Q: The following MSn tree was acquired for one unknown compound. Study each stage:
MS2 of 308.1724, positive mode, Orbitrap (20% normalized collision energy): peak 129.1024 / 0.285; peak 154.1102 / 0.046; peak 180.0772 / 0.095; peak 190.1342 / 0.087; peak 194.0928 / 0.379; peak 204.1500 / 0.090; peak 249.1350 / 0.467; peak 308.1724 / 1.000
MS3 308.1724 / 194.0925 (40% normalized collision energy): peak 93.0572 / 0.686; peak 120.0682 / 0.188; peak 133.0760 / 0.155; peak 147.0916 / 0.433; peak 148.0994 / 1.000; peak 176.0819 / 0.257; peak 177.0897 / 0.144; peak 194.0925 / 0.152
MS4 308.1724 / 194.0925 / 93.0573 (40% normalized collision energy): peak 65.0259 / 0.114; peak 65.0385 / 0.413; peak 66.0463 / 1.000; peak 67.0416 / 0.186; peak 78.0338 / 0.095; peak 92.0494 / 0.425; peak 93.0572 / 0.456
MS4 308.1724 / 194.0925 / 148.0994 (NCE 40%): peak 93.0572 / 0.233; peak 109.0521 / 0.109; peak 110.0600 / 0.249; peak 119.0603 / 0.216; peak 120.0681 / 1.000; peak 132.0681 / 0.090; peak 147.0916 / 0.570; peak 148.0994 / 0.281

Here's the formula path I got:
C14H22N5O3+, minus C5H10N2O gives C9H12N3O2+, minus C3H5N2O2 gives C6H7N+
C14H22N5O3+, minus C5H10N2O gives C9H12N3O2+, minus NO2 gives C9H12N2+
adduct: [M+H]+
formula: C14H21N5O3
smiles: CNC(=O)CN1CCCN(c2nccc(C)c2[N+](=O)[O-])CC1
